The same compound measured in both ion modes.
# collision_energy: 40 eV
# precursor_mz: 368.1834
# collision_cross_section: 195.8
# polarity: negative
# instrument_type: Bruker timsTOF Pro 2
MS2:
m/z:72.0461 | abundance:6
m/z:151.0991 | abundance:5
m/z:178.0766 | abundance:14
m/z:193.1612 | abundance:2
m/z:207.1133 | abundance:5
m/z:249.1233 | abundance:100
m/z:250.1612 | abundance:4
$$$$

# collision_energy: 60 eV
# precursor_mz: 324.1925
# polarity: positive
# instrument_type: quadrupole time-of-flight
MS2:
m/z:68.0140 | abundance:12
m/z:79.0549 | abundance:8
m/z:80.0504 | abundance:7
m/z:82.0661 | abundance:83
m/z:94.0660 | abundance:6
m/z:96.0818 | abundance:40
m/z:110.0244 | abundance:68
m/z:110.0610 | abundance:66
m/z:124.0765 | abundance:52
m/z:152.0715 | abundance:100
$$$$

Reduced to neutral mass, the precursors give 323.1852 from 368.1834 as [M+HCOO]-; 323.1852 from 324.1925 as [M+H]+.
Formula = C16H25N3O4
Fragments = from the [M+HCOO]- precursor, 249.1233 C13H17N2O3-; 207.1133 C11H15N2O2-; 178.0766 C9H10N2O2-; 72.0461 C3H6NO-
Name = 2-{3-hydroxy-1-[5-methyl-2-(propan-2-yl)-1,3-oxazole-4-carbonyl]piperidin-3-yl}-N-methylacetamide
Smiles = CNC(=O)CC1(O)CCCN(C(=O)c2nc(C(C)C)oc2C)C1
